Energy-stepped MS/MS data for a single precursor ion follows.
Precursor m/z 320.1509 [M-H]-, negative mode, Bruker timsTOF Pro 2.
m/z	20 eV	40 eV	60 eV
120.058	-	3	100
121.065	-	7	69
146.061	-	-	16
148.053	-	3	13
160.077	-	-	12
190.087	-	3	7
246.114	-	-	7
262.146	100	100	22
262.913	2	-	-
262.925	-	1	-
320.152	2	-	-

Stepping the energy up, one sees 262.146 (C15H20NO3-) lose its lead to 120.058 (C8H8O-).
FRAGMENTS	262.146 C15H20NO3-; 160.077 C10H10NO-; 148.053 C9H8O2-; 146.061 C9H8NO-; 121.065 C8H9O-; 120.058 C8H8O-
FORMULA	C17H23NO5
SMILES	C1COCCN(C(=O)c2cc(C)c(OCC(=O)O)c(C)c2)C1C
